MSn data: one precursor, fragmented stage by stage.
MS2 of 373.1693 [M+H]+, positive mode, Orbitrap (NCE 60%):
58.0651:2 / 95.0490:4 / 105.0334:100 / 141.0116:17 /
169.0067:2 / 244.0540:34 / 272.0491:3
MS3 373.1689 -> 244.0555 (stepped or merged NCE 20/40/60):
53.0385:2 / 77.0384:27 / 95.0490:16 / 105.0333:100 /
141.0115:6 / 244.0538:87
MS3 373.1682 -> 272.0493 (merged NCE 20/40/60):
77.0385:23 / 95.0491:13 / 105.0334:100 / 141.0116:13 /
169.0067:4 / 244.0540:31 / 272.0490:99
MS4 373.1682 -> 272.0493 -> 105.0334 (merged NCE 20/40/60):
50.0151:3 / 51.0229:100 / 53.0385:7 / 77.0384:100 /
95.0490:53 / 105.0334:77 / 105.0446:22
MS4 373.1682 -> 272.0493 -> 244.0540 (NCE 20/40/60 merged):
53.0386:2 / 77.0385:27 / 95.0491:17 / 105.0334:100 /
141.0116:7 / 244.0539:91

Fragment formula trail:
C19H25N4O2S+ -(C6H15N)-> C13H10N3O2S+ -(C6H5N3OS)-> C7H5O+
C19H25N4O2S+ -(C6H15N)-> C13H10N3O2S+ -(CO)-> C12H10N3OS+
- Composition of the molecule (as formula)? C19H24N4O2S
- Report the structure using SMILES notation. CC(C)N(C(=O)CSc1ccc(NC(=O)c2ccccc2)nn1)C(C)C
